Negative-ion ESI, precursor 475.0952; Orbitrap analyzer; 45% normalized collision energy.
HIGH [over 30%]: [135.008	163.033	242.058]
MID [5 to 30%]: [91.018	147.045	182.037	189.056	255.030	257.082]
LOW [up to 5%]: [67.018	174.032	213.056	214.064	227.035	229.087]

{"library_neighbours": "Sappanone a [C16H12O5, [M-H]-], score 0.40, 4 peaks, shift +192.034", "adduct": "[M-H]-", "neutral_mass": "476.1042", "formula": "C25H20N2O6S", "precursor_ion": "C25H19N2O6S-", "groups": "lactam, ketone, methoxy, benzene ring, furan, thiazole", "smiles": "COc1ccc(OC)c(C2C(C(=O)c3ccco3)=C(O)C(=O)N2c2nc3ccc(C)cc3s2)c1"}
